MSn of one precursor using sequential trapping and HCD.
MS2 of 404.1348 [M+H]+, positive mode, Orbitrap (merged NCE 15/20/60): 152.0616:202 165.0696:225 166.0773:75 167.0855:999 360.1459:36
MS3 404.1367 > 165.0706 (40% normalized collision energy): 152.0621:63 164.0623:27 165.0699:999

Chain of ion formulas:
C21H18N5O4+ -(C8H9N5O4)-> C13H9+
1. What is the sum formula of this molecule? C21H17N5O4
2. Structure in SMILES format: O=C(O)Cn1cnc2c(NC(=O)OC(c3ccccc3)c3ccccc3)ncnc21
